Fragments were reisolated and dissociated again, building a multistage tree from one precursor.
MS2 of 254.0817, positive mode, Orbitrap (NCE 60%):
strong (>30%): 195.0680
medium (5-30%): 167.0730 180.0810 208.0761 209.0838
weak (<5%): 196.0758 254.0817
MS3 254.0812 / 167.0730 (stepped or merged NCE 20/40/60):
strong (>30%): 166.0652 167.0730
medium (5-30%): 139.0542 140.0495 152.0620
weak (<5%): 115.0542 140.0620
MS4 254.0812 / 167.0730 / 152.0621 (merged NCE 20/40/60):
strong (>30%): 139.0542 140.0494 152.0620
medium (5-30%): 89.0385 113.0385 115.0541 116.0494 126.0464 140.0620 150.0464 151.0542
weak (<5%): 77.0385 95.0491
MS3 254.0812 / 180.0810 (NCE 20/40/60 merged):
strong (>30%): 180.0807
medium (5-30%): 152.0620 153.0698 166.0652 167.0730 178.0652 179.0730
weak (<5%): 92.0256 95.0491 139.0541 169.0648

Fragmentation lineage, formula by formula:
C15H12NO3+, minus C3H3O3 gives C12H9N+, minus HN gives C12H8+
C15H12NO3+, minus C2H2O3 gives C13H10N+
So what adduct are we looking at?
[M+H]+
What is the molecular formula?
C15H11NO3
Structure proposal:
c1cccc2c1c(=O)c1ccccc1n2CC(=O)O
Substance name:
Cridanimod
